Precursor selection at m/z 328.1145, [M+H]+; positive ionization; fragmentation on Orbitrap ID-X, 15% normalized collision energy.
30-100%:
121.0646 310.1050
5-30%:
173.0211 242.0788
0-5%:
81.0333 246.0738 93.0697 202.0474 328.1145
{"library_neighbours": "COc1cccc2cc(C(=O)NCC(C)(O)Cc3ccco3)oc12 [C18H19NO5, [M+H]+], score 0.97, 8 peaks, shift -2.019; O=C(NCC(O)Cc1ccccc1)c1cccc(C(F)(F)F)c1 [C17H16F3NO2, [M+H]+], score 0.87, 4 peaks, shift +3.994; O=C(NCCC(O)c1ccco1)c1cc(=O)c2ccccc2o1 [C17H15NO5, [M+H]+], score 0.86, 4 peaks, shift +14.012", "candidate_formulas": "C13H23ClFNO3S (+0.3 ppm), C14H13N7O3 (-2.3 ppm), C16H16F3NO3 (-3.1 ppm), C14H15F6NO (+4.4 ppm); 27 CHNOPSFCl formulas within 5 ppm", "formula": "C16H16F3NO3", "fragments": "310.1050 C16H15F3NO2+; 242.0788 C12H11F3NO+; 173.0211 C8H4F3O+; 121.0646 C8H9O+; 81.0333 C5H5O+", "smiles": "CC(O)(CNC(=O)c1ccccc1C(F)(F)F)Cc1ccco1"}
